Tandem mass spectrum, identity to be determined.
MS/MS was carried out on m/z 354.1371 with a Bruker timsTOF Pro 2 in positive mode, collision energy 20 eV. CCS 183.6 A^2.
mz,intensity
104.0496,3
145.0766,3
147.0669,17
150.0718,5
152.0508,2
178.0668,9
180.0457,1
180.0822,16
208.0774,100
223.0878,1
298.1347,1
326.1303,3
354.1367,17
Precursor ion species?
[M+H]+
From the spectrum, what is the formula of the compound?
C18H16FN5O2
Groups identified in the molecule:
amide; benzene ring; aryl fluoride
Q: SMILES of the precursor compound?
CC(C(=O)N1CCOc2cc(F)ccc21)n1nnc(-c2ccccc2)n1
